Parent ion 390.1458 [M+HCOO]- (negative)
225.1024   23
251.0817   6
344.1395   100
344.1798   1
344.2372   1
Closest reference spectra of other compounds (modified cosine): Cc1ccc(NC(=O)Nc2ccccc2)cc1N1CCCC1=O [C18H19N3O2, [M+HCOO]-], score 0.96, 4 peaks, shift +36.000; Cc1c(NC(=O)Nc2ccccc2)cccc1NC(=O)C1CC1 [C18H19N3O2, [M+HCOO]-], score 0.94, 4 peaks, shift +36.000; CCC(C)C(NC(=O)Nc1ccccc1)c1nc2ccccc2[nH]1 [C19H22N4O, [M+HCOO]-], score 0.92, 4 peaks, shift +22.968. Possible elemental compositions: C21H19N3O2 (-0.4 ppm), C12H28ClN3O4S (-3.8 ppm), C14H16FN9O (+4.1 ppm), C15H30Cl2FNS (+4.6 ppm); 29 CHNOPSFCl formulas within 5 ppm. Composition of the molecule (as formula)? C21H19N3O2. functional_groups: amide, urea, benzene ring. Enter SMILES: Cc1cc(NC(=O)Nc2ccccc2)ccc1NC(=O)c1ccccc1. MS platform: Orbitrap ID-X. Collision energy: NCE 20.
